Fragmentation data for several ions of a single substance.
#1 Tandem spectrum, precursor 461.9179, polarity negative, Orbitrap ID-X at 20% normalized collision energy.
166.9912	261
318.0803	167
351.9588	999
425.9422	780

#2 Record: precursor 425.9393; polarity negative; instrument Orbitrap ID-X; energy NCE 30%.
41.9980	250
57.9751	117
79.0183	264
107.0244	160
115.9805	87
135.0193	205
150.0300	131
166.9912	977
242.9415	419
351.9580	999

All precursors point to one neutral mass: 426.9485 from 461.9179 as [M+Cl]-, 426.9466 from 425.9393 as [M-H]-.
Q: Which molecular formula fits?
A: C14H10IN3O3S
Q: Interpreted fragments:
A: from the [M+Cl]- precursor, 425.9422 C14H9IN3O3S-
Q: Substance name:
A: 2-{[5-(2-furyl)-1,3,4-oxadiazol-2-yl]sulfanyl}-N-(4-iodophenyl)acetamide
Q: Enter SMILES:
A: c1ccc(-c2nnc(SCC(=O)Nc3ccc(I)cc3)o2)o1
